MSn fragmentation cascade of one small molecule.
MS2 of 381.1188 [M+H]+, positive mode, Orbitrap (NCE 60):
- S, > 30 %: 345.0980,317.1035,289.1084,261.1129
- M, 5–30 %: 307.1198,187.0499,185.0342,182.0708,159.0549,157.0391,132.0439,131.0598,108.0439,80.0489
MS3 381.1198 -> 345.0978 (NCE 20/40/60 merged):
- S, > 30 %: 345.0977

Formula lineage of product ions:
C19H17N4O5+ -(H4O2)-> C19H13N4O3+
{"formula": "C19H16N4O5", "smiles": "O=C(O)Cc1ccc(Nc2nccc(Nc3ccc(O)c(C(=O)O)c3)n2)cc1"}
